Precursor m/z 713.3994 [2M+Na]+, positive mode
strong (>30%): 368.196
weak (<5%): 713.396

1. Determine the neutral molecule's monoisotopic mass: 345.2052
2. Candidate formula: C19H27N3O3
3. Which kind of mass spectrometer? Bruker timsTOF Pro 2
4. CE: stepped 20/40/60 eV
5. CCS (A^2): 265.2
